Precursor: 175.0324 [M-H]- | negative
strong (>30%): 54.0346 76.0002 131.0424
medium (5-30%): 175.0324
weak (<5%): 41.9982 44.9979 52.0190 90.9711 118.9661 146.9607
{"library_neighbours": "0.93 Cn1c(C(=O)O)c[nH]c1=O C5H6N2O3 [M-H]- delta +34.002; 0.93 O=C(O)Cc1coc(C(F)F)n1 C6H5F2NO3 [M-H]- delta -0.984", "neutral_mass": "176.0397", "formula": "C6H6F2N2O2", "precursor_ion": "C6H5F2N2O2-", "groups": "carboxylic acid, pyrazole", "smiles": "Cn1nc(C(F)F)cc1C(=O)O", "name": "3-(DIFLUOROMETHYL)-1-METHYL-1H-PYRAZOLE-5-CARBOXYLIC ACID", "instrument": "Orbitrap ID-X, MSn scans merged into one pseudo-MS2", "collision_energy": "NCE 15/20/40/60 merged"}
